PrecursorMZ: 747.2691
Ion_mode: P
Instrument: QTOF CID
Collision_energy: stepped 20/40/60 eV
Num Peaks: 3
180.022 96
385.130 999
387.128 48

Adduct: [2M+Na]+
Formula: C19H23ClN2O3
